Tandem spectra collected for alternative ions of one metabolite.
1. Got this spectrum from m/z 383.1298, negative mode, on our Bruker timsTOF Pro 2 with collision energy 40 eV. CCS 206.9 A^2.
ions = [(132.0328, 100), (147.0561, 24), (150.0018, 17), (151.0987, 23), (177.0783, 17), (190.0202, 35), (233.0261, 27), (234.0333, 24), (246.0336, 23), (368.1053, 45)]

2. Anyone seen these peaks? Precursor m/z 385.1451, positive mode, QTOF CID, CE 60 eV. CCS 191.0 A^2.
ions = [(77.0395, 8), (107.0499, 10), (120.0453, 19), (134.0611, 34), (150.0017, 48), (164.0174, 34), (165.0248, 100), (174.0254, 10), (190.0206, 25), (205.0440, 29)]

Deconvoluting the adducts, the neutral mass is 384.1371 from 383.1298 as [M-H]-; 384.1378 from 385.1451 as [M+H]+.
formula: C18H20N6O2S
fragments: from the [M-H]- precursor, 368.1053 C17H16N6O2S-; 246.0336 C11H8N3O2S-; 234.0333 C10H8N3O2S-; 233.0261 C8H5N6OS-; 190.0202 C7H4N5S-
smiles: C(=O)(c1csc(Nc2ccc(OC)cc2)n1)N1CCCCC1c1nc[nH]n1
name: N-(4-methoxyphenyl)-4-[2-(1H-1,2,4-triazol-3-yl)piperidine-1-carbonyl]-1,3-thiazol-2-amine
